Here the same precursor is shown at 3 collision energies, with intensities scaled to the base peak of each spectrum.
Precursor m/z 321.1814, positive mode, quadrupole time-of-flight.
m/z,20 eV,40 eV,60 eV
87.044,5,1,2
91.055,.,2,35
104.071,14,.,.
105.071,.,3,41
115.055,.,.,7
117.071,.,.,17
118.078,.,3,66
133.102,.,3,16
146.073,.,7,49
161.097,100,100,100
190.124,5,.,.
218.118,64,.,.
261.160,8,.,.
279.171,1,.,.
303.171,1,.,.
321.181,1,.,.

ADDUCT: [M+H]+
FORMULA: C17H24N2O4
SMILES: CC(C)(C)c1ccc(C(=O)NCC(=O)NCCOC(C)=O)cc1
